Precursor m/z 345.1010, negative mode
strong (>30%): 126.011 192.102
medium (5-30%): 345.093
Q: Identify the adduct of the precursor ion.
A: [M-H]-
Q: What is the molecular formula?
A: C18H19ClN2O3
Q: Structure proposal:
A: O=C(Nc1ccc(Cl)cc1)Nc1cccc(OCC2CCCO2)c1
Q: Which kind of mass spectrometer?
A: Orbitrap ID-X
Q: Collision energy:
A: NCE 30%
